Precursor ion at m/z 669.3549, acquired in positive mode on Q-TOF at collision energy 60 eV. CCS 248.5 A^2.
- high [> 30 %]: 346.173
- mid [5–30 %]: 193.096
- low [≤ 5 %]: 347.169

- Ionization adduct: [2M+Na]+
- What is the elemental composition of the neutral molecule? C14H24F3N3O2
- Assign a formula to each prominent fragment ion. 193.096 C8H14N2NaO2+
- Identify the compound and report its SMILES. N(C(=O)N1CCCC(C(F)(F)F)C1)C(C)CC(=O)NC(C)C
